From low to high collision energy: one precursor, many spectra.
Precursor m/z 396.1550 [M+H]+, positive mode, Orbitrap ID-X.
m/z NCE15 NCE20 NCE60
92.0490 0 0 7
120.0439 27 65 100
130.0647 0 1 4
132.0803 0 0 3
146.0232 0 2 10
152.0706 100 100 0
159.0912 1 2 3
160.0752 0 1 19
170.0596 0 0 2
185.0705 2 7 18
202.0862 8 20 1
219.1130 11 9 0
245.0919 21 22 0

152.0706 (C8H10NO2+) rules the low-energy spectrum, and 120.0439 (C7H6NO+) rules the high-energy one.
{"formula": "C21H21N3O5", "smiles": "COC(=O)c1ccccc1NC(=O)NC(Cc1c[nH]c2ccccc12)C(=O)OC"}
